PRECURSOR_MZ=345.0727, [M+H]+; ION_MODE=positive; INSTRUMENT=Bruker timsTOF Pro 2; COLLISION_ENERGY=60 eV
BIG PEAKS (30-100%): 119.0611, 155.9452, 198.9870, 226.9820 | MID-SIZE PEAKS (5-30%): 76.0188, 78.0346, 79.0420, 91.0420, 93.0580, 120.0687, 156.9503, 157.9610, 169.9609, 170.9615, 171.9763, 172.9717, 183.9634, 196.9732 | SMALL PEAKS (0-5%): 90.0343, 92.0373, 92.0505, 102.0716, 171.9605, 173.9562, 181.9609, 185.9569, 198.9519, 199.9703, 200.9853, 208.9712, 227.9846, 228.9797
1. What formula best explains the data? C13H18BrFN4O
2. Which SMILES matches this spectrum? CN(C)c1ncc(Br)cc1C(=O)NCC1CC(F)CN1
